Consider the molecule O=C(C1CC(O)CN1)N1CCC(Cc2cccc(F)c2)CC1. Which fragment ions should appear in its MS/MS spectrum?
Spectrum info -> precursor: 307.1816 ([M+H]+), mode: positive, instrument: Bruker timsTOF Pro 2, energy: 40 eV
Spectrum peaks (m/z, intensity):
INTENSE (above 30% of base peak): m/z 86.061 [C4H8NO+] / 194.135 [C12H17FN+]
MODERATE (5-30%): m/z 68.051 [C4H6N+]
FAINT (below 5%): m/z 109.046 [C7H6F+] / 135.061 [C9H8F+] / 222.130 [C13H17FNO+]
Collision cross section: 179.7
